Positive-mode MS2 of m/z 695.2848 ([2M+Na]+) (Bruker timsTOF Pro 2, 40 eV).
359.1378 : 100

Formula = C17H21FN2O4
Fragments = 359.1378 C17H21FN2NaO4+
Rdbe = 8
